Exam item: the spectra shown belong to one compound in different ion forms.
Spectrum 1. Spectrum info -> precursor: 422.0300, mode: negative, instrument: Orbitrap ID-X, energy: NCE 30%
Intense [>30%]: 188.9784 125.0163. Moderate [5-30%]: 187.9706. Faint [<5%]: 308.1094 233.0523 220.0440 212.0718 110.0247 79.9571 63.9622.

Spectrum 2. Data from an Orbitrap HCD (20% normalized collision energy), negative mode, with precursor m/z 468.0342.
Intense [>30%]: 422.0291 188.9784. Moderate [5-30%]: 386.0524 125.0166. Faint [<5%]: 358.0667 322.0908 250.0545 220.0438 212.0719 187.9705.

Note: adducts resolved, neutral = 423.0373 from 422.0300 as [M-H]-; 423.0360 from 468.0342 as [M+HCOO]-.
Molecular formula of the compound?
C19H18ClNO4S2
Exercise: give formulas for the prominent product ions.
from the [M-H]- precursor, 188.9784 C7H6ClO2S-; 187.9706 C7H5ClO2S-; 125.0163 C7H6Cl-; 110.0247 C5H4NO2-; 79.9571 O3S-
SMILES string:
O=C(NCCc1cccs1)c1ccc(CS(=O)(=O)Cc2ccccc2Cl)o1
